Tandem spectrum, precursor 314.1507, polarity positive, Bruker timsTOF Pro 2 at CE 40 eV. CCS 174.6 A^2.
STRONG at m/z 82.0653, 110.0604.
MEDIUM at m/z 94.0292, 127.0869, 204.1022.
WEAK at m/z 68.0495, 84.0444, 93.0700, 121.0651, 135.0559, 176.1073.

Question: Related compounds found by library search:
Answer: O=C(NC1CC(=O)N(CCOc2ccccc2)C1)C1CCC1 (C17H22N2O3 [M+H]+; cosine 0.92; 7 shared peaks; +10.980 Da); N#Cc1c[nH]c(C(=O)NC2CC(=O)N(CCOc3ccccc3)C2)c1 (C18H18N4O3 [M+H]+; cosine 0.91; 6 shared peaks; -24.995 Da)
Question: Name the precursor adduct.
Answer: [M+H]+
Question: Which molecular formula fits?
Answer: C17H19N3O3
Question: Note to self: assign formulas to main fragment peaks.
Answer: 204.1022 C12H14NO2+; 127.0869 C6H11N2O+; 110.0604 C6H8NO+; 94.0292 C5H4NO+; 82.0653 C5H8N+
Question: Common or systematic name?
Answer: N-[5-oxo-1-(2-phenoxyethyl)pyrrolidin-3-yl]-1H-pyrrole-2-carboxamide
Question: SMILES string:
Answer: O=C(NC1CC(=O)N(CCOc2ccccc2)C1)c1ccc[nH]1
